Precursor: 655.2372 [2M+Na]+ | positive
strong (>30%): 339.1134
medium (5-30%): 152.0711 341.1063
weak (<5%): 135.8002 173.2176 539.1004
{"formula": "C17H20N2O2S", "precursor_ion": "C34H40N4NaO4S2+", "rdbe": "9", "smiles": "Cc1csc(C(C)(C)NC(=O)Cc2ccc3c(c2)CCO3)n1", "instrument": "Bruker timsTOF Pro 2", "collision_energy": "60 eV", "ccs": "253.5"}
